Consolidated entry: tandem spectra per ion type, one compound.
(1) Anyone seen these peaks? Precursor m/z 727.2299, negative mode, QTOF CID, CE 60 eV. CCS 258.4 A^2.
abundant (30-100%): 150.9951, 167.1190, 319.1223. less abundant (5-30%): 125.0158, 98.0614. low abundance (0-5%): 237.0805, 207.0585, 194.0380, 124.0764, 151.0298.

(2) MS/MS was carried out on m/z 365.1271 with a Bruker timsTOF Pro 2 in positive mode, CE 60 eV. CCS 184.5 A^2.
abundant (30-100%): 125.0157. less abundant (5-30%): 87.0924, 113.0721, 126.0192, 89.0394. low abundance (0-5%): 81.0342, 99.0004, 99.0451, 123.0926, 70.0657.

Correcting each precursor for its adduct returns 364.1186 from 727.2299 as [2M-H]-; 364.1198 from 365.1271 as [M+H]+.
formula: C18H21ClN2O4
fragments: from the [2M-H]- precursor, 319.1223 C17H20ClN2O2-; 167.1190 C9H15N2O-; 150.9951 C8H4ClO-; 125.0158 C7H6Cl-; 98.0614 C5H8NO-
smiles: O=C(Cc1cccc(Cl)c1)N1CCN(C(=O)C2(C(=O)O)CCC2)CC1
